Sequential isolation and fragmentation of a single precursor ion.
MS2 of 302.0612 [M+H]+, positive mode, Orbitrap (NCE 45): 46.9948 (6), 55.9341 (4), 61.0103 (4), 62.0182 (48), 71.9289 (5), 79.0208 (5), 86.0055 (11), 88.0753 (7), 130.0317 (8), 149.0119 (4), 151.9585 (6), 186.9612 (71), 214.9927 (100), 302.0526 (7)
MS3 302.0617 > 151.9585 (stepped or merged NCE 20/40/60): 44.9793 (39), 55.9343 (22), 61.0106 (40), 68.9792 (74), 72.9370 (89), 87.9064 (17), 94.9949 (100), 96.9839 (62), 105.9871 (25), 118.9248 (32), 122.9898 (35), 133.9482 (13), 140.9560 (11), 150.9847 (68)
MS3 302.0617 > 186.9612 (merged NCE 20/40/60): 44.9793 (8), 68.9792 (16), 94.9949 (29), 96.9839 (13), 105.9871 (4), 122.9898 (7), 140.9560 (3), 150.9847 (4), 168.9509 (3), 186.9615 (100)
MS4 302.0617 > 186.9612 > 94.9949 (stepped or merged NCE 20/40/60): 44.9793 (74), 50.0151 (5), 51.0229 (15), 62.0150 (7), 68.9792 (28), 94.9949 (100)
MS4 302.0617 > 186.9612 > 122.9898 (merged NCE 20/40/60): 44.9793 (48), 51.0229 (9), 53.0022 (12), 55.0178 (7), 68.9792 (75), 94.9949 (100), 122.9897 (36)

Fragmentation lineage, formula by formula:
C13H17ClNO3S+ -(C6H13NO)-> C7H4ClO2S+ -(C2HClO2)-> C5H3S+
1. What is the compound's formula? C13H16ClNO3S
2. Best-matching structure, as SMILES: CCOc1cc(C(=S)N2CCOCC2)cc(Cl)c1O
